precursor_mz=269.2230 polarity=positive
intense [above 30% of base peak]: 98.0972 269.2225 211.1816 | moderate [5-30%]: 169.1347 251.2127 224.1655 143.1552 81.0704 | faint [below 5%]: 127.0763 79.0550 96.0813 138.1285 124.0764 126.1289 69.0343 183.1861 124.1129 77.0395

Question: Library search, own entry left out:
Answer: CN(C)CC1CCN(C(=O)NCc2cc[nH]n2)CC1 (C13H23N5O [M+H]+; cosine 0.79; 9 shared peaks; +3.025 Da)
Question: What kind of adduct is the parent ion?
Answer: [M+H]+
Question: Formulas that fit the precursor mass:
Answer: C15H28N2O2 (+2.4 ppm), C8H25FN8O (+8.2 ppm)
Question: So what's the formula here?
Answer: C15H28N2O2
Question: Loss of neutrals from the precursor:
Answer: H2O (water) to 251.2127; C2H7N (dimethylamine or ethylamine) to 224.1655
Question: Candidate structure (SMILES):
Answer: CCNCC1CCN(C(=O)C2CCOC2CC)CC1
Question: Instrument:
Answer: Bruker timsTOF Pro 2
Question: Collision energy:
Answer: stepped 20/40/60 eV
Question: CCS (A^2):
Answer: 160.8
